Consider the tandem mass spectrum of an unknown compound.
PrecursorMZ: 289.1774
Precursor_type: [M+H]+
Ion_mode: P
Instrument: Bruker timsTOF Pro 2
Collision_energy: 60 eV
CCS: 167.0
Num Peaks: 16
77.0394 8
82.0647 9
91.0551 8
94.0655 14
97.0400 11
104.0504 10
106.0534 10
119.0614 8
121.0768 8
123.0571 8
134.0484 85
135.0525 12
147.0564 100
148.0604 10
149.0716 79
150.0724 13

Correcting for [M+H]+, the parent compound comes out at 289.1774 - 1.0073 = 288.1701 Da.
We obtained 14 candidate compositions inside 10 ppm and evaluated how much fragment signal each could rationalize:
C14H20N6O +0.9 ppm, 89%
C11H21FN6O2 -3.0 ppm, 39%
C12H25N4O2P -4.8 ppm, 39%
C13H25ClN4O -5.4 ppm, 30%
Selected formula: C14H20N6O (error +0.9 ppm, RDBE 8).
Assigned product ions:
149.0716 C8H9N2O+, loss of C6H12N4
147.0564 C8H7N2O+, loss of C6H14N4
106.0534 C6H6N2+, loss of C8H15N4O
104.0504 C7H6N+, loss of C7H15N5O
97.0400 C4H5N2O+, loss of C10H16N4
Answer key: 6-{1-[(4-ethyl-5-methyl-4H-1,2,4-triazol-3-yl)methyl]pyrrolidin-2-yl}pyridazin-3-ol (C14H20N6O); SMILES CCn1c(C)nnc1CN1CCCC1c1ccc(O)nn1
